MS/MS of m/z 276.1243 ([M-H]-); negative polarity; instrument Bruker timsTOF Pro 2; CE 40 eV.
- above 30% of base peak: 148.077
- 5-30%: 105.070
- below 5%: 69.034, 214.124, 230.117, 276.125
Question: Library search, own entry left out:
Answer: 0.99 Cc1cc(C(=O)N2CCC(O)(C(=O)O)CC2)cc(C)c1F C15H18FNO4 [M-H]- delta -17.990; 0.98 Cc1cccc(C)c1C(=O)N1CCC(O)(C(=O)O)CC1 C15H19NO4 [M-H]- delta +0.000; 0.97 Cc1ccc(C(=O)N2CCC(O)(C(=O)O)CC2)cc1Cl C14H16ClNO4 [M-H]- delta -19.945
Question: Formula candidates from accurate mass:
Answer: C15H19NO4 (+0.6 ppm), C12H20FNO5 (-3.5 ppm), C10H20ClN5O2 (+3.7 ppm), C10H19F4NO3 (+5.3 ppm); 15 CHNOPSFCl formulas within 10 ppm
Question: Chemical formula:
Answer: C15H19NO4
Question: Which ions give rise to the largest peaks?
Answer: 148.077 C9H10NO-; 105.070 C8H9-; 69.034 C4H5O-
Question: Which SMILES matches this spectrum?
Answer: Cc1ccc(C(=O)N2CCC(O)(C(=O)O)CC2)c(C)c1
